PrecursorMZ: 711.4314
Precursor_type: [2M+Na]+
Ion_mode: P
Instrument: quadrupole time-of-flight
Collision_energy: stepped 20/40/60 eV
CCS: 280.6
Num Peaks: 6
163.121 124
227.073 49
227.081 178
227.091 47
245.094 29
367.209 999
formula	C19H28N4O2
fragments	227.091 C10H12N4NaO+, 227.081 C13H11N2O2+, 163.121 C8H16N2Na+
smiles	O=C(Nc1ccc(OC2CCCC2)nc1)N1CCC(N2CCCC2)C1
